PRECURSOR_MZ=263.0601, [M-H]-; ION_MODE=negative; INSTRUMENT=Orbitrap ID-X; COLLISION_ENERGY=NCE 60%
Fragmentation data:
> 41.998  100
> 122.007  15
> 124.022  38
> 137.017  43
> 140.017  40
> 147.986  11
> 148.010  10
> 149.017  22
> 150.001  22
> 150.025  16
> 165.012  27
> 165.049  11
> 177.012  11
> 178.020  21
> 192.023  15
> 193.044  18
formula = C11H12N4O2S
smiles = C(CNC(=O)c1ccc2nc(N)sc2c1)C(N)=O
